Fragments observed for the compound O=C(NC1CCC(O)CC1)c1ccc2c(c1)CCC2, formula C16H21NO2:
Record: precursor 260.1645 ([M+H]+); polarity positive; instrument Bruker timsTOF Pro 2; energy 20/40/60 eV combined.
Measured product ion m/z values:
77.0390 4
79.0545 13
81.0701 22
91.0545 95
115.0546 12
117.0702 14
119.0857 51
144.0807 3
145.0654 38
162.0917 79
242.1544 3
260.1650 100
CCS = 168.1
